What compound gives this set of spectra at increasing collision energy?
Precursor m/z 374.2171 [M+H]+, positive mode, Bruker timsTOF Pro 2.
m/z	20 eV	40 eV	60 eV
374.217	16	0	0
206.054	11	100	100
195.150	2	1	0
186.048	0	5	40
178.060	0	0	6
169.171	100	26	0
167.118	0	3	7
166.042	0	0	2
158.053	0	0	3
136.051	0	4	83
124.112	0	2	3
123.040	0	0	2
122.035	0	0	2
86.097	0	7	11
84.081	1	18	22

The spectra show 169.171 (C10H21N2+) as the strongest signal at low energy, with 206.054 (C7H7F3N3O+) taking its place at high energy.
Question: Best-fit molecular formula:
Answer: C17H26F3N5O
Question: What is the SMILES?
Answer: C1CN(C(=O)Nc2cc(C)n(CC(F)(F)F)n2)CCC1N1CCCCC1
